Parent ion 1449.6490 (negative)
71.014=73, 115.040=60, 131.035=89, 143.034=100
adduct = [M-H]-
formula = C68H106O33
class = Terpene glycosides
smiles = CC=C(C)C(=O)OC1C(OC(C)=O)C23C(O)OC4(CCC5C6(C)CCC(OC7OC(C(=O)O)C(O)C(OC8OC(CO)C(O)C(O)C8OC8OC(C)C(O)C(O)C8OC8OCC(O)C(O)C8O)C7OC7OC(CO)C(O)C(O)C7O)C(C)(C)C6CCC5(C)C4(C)CC2OC(C)=O)C3CC1(C)C
instrument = Orbitrap ID-X
collision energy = NCE 45%
